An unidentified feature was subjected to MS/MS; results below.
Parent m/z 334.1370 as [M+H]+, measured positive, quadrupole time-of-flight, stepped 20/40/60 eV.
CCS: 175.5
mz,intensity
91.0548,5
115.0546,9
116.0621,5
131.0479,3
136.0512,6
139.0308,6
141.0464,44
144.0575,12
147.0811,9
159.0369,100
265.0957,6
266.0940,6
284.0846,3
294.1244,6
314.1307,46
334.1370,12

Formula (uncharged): C17H17F2N3O2. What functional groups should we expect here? amide; phenol; benzene ring; pyrazole. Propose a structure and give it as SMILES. Cn1cc(C(=O)N2Cc3ccc(O)cc3C3(CC3)C2)c(C(F)F)n1.
